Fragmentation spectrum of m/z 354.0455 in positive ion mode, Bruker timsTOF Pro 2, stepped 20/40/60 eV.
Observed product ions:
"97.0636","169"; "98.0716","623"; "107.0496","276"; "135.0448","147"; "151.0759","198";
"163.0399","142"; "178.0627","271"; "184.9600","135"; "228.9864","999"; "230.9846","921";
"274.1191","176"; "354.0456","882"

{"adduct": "[M+H]+", "formula": "C14H16BrN3O3", "smiles": "COc1cc(Br)c(CC(=O)Nc2ccn(C)n2)cc1OC", "name": "2-(2-bromo-4,5-dimethoxyphenyl)-N-(1-methyl-1H-pyrazol-3-yl)acetamide"}
